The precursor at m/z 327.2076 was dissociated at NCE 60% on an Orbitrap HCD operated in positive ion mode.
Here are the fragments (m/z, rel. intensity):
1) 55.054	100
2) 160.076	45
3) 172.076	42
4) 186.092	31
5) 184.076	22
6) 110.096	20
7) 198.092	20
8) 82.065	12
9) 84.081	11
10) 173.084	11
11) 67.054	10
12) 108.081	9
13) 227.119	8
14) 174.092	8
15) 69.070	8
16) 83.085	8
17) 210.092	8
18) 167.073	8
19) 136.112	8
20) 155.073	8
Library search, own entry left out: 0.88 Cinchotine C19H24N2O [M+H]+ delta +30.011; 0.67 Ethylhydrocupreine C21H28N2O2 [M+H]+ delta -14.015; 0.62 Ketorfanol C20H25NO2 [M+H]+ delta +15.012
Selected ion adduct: [M+H]+
Deduce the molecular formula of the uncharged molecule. C20H26N2O2
MS2 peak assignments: 198.092 C13H12NO+; 186.092 C12H12NO+; 184.076 C12H10NO+; 172.076 C11H10NO+; 160.076 C10H10NO+; 110.096 C7H12N+; 82.065 C5H8N+; 55.054 C4H7+
Substructure-indicative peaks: 84.081 = tetrahydropyridinium (piperidine type)
Class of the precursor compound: Alkaloids and derivatives / Cinchona alkaloids
NP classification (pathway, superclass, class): Alkaloids; Tryptophan alkaloids
Structure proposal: C1CN2CC(CC)C1CC2C(O)c1ccnc2ccc(OC)cc12
Identify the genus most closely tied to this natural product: Cinchona
